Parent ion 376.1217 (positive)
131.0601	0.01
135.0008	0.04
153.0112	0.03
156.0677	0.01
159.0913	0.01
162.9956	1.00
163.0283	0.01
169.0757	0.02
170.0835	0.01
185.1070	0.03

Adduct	[M+H]+
Candidate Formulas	C9H17ClF3N9O2 (-0.4 ppm), C15H17F4N5S (+0.9 ppm), C20H17N5OS (-2.6 ppm), C12H24ClF2N5S2 (+3.9 ppm); 50 CHNOPSFCl formulas within 5 ppm
Formula	C20H17N5OS
Precursor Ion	C20H18N5OS+
Groups	amide, benzene ring, imidazole
Smiles	c1(C2CC2)nc2ccccc2n1C1CN(C(=O)c2ccc3nsnc3c2)C1
Instrument	Orbitrap ID-X
Collision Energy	60% (normalized)
